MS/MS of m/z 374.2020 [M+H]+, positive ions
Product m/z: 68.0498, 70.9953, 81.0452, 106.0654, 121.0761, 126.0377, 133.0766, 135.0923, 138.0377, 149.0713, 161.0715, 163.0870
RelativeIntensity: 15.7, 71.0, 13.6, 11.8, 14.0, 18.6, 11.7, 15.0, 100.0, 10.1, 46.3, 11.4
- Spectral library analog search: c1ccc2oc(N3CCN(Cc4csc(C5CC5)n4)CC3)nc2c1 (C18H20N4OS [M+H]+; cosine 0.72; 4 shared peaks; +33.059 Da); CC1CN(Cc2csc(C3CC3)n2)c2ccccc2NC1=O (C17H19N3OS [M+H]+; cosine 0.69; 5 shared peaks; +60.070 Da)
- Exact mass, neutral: 373.1936
- MolecularFormula: C19H27N5OS
- Single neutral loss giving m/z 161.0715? C10H19N3S
- How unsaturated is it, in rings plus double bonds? 9
- Which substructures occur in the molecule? amide, secondary amine, pyrazole, thiazole
- What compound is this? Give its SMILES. CC(C)NC(=O)c1cnn2c1CC(CNCc1csc(C3CC3)n1)CC2
- Which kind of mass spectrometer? Bruker timsTOF Pro 2
- CE: 60 eV
- CCS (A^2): 193.9
